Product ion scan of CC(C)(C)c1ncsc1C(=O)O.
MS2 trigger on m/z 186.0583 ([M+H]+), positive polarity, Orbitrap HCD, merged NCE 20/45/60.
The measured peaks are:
(186.0583, 100)
(171.0350, 4)
(152.0164, 3)
(129.9956, 27)
(97.0104, 3)
(86.0056, 28)
(58.9948, 25)
(57.0697, 4)
